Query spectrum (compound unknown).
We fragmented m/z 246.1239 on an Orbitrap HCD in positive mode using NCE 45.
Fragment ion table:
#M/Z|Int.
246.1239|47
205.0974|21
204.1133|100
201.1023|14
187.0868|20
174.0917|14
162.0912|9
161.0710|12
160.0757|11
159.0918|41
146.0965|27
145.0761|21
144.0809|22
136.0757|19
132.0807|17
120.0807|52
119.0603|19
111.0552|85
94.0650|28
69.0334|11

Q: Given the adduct [M+H]+, what is the neutral mass? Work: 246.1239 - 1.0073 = 245.1166 Da.
At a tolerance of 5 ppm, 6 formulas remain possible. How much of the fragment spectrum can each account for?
C13H15N3O2 +0.8 ppm, 100%
C10H16FN3O3 -3.9 ppm, 36%
C8H16ClN7 +4.3 ppm, 39%
Peak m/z 111.0552 is consistent with C5H7N2O+, a subformula of C13H15N3O2 but not of C8H16ClN7.
Fragment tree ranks C13H15N3O2 first (+0.8 ppm, RDBE 8).
Product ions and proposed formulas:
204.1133 C11H14N3O+, loss of ketene (C2H2O)
159.0918 C10H11N2+, loss of C3H5NO2
146.0965 C10H12N+, loss of C3H4N2O2
111.0552 C5H7N2O+, loss of C8H9NO
94.0650 C6H8N+, loss of C7H8N2O2
Annotated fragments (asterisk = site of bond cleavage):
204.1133 *Nc1ccc(C2=NNC(=O)CC2C)cc1
111.0552 *C1=NNC(=O)CC1C
94.0650 *Nc1ccc(*)cc1
Formula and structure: C13H15N3O2; CC(=O)Nc1ccc(C2=NNC(=O)CC2C)cc1
